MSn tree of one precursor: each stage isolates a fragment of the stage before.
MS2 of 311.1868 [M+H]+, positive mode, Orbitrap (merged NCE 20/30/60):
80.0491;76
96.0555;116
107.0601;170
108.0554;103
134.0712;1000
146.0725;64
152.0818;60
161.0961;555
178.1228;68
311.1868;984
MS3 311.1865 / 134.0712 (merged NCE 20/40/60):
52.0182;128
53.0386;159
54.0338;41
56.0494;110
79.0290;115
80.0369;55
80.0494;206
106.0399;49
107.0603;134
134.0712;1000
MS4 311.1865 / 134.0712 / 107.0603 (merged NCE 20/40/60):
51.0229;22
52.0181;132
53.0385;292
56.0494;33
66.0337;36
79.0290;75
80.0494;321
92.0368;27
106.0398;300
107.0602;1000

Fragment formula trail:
C18H23N4O+, minus C11H15NO gives C7H8N3+, minus CHN gives C6H7N2+
Based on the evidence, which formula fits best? C18H22N4O. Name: N-[1-(4-tert-butylbenzoyl)azetidin-3-yl]pyrimidin-4-amine. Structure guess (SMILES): CC(C)(C)c1ccc(C(=O)N2CC(Nc3ccncn3)C2)cc1.
